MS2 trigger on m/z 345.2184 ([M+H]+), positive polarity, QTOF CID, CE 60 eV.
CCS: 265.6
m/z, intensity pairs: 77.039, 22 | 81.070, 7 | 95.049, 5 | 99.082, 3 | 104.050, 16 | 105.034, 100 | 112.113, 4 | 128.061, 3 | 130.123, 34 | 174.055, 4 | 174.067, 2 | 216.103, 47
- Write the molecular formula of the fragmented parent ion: C20H29N2O3+
- Which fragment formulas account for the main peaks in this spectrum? 216.103 C13H14NO2+; 130.123 C7H16NO+; 105.034 C7H5O+; 104.050 C7H6N+; 77.039 C6H5+
- m/z 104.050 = C7H6N+
- Neutral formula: C20H28N2O3
- What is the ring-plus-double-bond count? 8
- What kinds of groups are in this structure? amide, benzene ring, piperidine
- Tentative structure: c1ccccc1C(=O)N1CCCCC1C(=O)N(C)CC1CCCCO1
